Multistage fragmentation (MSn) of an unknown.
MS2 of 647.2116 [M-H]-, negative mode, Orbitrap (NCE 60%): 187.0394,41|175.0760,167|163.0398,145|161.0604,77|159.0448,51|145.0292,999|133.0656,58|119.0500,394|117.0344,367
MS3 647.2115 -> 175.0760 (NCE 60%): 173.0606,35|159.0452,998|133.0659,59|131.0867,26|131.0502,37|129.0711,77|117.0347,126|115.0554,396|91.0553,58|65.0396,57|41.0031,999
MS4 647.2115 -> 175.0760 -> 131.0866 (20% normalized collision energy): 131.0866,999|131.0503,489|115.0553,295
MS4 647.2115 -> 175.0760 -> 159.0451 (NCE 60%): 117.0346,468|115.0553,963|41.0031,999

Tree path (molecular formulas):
C35H35O12- -(C24H24O10)-> C11H11O2- -(CO2)-> C10H11-
C35H35O12- -(C24H24O10)-> C11H11O2- -(CH4)-> C10H7O2-
- Chemical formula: C35H36O12
- Chemical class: Hydroxycinnamic acids and derivatives
- SMILES: CC1CC(OC2OC(COC(=O)C=Cc3ccc(O)cc3)C(OC(=O)C=Cc3ccc(O)cc3)C(O)C2O)Cc2cc(O)cc(O)c21
- Annotated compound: feroxin B
